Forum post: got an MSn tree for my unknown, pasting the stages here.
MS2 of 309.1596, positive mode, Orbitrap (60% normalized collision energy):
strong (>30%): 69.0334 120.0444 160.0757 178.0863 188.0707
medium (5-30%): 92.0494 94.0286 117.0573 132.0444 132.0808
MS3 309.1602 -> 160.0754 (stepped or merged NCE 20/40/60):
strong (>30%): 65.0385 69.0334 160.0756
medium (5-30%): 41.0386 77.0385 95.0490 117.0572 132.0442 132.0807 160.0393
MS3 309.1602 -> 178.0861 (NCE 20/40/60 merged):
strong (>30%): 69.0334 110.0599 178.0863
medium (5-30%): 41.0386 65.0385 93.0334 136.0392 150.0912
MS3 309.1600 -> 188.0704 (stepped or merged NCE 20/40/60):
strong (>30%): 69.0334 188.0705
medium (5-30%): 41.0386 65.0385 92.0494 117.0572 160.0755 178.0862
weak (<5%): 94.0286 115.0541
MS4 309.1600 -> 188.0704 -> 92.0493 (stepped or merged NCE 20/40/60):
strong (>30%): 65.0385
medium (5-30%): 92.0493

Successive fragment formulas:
C19H21N2O2+ -(C9H11NO)-> C10H10NO+
C19H21N2O2+ -(C8H11N)-> C11H10NO2+ -(C5H4O2)-> C6H6N+
ADDUCT: [M+H]+
FORMULA: C19H20N2O2
SMILES: CCN(C(=O)c1cccc(NC(=O)C2CC2)c1)c1ccccc1
